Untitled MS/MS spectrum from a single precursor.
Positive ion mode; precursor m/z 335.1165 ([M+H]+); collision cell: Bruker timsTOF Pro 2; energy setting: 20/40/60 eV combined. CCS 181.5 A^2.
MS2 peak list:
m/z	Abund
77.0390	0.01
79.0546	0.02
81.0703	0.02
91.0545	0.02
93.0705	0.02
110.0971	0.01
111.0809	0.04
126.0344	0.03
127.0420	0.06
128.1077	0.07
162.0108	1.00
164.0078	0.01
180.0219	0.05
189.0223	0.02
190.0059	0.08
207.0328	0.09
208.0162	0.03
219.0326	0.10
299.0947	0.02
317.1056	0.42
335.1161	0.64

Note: [M+H]+ assumed; M = 335.1165 - 1.0073 = 334.1092 Da.
formula_candidates=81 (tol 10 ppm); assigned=C17H19ClN2O3; error=+2.4 ppm; rdbe=9
Taking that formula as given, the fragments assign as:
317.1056 C17H18ClN2O2+, loss of water (H2O)
219.0326 C11H8ClN2O+, loss of C6H12O2
207.0328 C10H8ClN2O+, loss of C7H12O2
190.0059 C10H5ClNO+, loss of C7H15NO2
162.0108 C9H5ClN+, loss of C8H15NO3
128.1077 C7H14NO+, loss of C10H6ClNO2
127.0420 C9H5N+, loss of C8H15ClNO3
111.0809 C7H11O+, loss of C10H9ClN2O2
Here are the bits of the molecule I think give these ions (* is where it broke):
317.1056 *CC1(CNC(=O)c2ccc3ccc(Cl)cc3n2)CCOCC1
219.0326 *CNC(=O)c1ccc2ccc(Cl)cc2n1
207.0328 *NC(=O)c1ccc2ccc(Cl)cc2n1
190.0059 *C(=O)c1ccc2ccc(Cl)cc2n1
Assigned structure O=C(NCC1(CO)CCOCC1)c1ccc2ccc(Cl)cc2n1; molecular formula C17H19ClN2O3.
